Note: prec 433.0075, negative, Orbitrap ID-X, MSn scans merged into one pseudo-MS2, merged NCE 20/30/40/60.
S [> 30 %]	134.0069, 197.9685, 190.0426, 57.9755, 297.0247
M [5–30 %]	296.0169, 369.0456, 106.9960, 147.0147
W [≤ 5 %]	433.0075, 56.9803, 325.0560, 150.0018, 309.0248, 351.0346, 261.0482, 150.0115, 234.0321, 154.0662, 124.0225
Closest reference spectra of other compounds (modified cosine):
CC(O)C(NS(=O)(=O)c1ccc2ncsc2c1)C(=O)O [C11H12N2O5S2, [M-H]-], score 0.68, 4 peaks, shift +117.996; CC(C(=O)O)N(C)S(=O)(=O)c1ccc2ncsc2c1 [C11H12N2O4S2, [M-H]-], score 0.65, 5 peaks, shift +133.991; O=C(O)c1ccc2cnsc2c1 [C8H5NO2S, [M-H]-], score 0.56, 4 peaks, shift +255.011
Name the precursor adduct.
[M-H]-
Candidate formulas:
C14H9F3N4O7S (+0.9 ppm), C18H9F6O4P (+1.2 ppm), C18H12FN2O6PS (+2.3 ppm), C19H15ClN2O4S2 (-3.2 ppm), C11H16ClN2O12P (+4.2 ppm); 189 CHNOPSFCl formulas within 5 ppm
Which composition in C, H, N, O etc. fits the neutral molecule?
C19H15ClN2O4S2
Which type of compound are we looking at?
Organoheterocyclic compounds / Benzothiazoles
Identify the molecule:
Lanifibranor
Elucidated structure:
O=C(O)CCCc1cc2cc(Cl)ccc2n1S(=O)(=O)c1ccc2ncsc2c1
